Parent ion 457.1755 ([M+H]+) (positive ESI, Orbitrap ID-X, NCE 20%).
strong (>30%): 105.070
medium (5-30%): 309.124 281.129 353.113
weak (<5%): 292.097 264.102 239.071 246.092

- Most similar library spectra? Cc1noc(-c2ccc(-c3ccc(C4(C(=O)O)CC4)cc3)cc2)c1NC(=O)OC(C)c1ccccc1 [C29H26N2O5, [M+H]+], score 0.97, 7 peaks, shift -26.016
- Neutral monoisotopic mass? 456.1685
- Possible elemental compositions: C27H24N2O5 (-0.7 ppm), C17H30FN2O9P (+2.0 ppm), C16H27ClF2N6O5 (-3.8 ppm); 127 CHNOPSFCl formulas within 5 ppm
- What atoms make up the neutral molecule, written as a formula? C27H24N2O5
- What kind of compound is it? Benzene and substituted derivatives / Biphenyls and derivatives
- Functional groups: carboxylic acid; carbamate; benzene ring
- Can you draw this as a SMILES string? Cc1noc(-c2ccc(-c3ccc(CC(=O)O)cc3)cc2)c1NC(=O)OC(C)c1ccccc1
